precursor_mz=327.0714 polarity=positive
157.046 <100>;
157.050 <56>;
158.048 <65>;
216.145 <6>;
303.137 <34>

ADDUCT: [M+H]+
NEUTRAL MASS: 326.0634
CANDIDATE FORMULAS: C10H16ClF5N2S (-0.5 ppm), C15H13ClF2N2O2 (+2.3 ppm), C12H20Cl2N2O2S (+5.7 ppm), C16H16F2OS2 (+9.4 ppm), C8H18ClF2N2O5P (+9.6 ppm); 93 CHNOPSFCl formulas within 10 ppm
FORMULA: C15H13ClF2N2O2
PRECURSOR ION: C15H14ClF2N2O2+
NAME: 5-chloro-N-{[4-(difluoromethoxy)phenyl]methyl}-N-methylpyridine-2-carboxamide
SMILES: CN(Cc1ccc(OC(F)F)cc1)C(=O)c1ccc(Cl)cn1
INSTRUMENT: Bruker timsTOF Pro 2
COLLISION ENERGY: 20 eV
